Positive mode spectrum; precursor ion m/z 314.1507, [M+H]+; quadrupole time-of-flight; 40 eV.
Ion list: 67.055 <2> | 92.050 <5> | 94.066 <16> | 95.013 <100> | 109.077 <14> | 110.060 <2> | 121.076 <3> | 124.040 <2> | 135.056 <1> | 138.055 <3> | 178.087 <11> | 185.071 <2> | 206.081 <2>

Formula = C17H19N3O3
Groups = amide, pyridine, piperidine, furan
Smiles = c1ccc(C(=O)N2CCCC(C(=O)Nc3cc(C)ccn3)C2)o1
